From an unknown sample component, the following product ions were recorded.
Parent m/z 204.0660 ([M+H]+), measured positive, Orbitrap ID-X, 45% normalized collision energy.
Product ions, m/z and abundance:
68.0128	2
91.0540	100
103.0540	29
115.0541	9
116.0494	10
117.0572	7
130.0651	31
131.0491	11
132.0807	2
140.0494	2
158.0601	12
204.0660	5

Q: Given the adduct [M+H]+, what is the neutral mass? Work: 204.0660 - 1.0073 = 203.0587 Da.
Considering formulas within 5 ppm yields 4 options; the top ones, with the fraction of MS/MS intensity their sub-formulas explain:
C6H12F3NOS -2.2 ppm, 0%
C11H9NO3 +2.4 ppm, 100%
C8H10FNO4 -3.3 ppm, 47%
C9H11F2NS +3.4 ppm, 64%
The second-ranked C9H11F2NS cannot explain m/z 158.0601, whereas C11H9NO3 assigns it as C10H8NO+.
C11H9NO3 is favoured by the fragmentation data (+2.4 ppm; RDBE 8).
Sub-formulas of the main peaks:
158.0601 C10H8NO+, loss of formic acid (or H2O + CO) (CH2O2)
130.0651 C9H8N+, loss of C2H2O3
91.0540 C7H7+, loss of C4H3NO3; benzyl/tropylium
Possible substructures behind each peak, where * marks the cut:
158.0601 *c1ncc(Cc2ccccc2)o1
91.0540 *Cc1ccccc1
Output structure O=C(O)c1ncc(Cc2ccccc2)o1, formula C11H9NO3.
